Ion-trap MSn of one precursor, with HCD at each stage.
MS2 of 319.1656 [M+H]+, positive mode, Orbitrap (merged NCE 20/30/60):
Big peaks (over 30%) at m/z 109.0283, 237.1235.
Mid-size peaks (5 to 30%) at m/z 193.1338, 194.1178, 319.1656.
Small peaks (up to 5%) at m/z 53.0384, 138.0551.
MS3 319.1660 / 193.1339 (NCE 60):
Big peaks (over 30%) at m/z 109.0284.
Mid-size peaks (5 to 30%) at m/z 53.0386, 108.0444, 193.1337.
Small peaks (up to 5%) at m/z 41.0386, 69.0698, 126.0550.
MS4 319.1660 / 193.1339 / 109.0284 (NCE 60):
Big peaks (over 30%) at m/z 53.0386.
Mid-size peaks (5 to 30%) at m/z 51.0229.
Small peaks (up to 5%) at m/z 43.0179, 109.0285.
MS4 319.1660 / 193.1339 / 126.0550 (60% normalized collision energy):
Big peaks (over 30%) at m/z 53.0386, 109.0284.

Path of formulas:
C17H23N2O4+, minus C6H6O3 gives C11H17N2O+
{"formula": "C17H22N2O4", "smiles": "Cc1ccc(C(=O)NCC(C)(C)CNC(=O)c2ccc(C)o2)o1"}
